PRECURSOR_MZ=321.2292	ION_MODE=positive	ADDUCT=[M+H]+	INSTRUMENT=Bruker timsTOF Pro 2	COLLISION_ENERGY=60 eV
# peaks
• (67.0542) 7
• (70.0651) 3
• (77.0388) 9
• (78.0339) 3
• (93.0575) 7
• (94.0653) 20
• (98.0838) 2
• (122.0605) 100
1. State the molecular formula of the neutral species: C17H28N4O2
2. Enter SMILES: Cc1ccn(C)c1C(=O)N1CCOC(CN2CCN(C)CC2)C1
